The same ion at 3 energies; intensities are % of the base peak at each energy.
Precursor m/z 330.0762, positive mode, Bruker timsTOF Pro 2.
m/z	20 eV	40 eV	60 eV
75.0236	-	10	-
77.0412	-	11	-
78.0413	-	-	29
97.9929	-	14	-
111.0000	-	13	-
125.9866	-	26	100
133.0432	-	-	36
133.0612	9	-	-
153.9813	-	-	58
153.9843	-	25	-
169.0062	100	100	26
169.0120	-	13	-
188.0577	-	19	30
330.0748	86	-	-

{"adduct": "[M+H]+", "fragments": "169.0062 C8H6ClO2+; 153.9843 C7H3ClO2+; 111.0000 C6H4Cl+; 97.9929 C5H3Cl+; 77.0412 C6H5+", "formula": "C15H12ClN5O2", "smiles": "COc1ccc(Cl)cc1C(=O)Nc1ccc(-n2cnnn2)cc1"}
